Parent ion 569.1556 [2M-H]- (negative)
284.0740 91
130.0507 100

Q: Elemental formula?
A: C13H13F2NO4
Q: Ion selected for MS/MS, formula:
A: C26H25F4N2O8-
Q: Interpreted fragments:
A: 284.0740 C13H12F2NO4-, 130.0507 C5H8NO3-
Q: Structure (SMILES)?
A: O=C(O)C1CN(C(=O)Cc2c(F)cccc2F)CCO1
Q: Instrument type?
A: Bruker timsTOF Pro 2
Q: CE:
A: 20/40/60 eV combined
Q: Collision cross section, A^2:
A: 236.0
